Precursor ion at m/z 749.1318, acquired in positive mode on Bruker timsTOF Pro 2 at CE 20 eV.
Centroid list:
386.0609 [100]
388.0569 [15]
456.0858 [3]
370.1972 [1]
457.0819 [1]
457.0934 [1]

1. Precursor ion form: [2M+Na]+
2. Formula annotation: C16H17N3O3S2
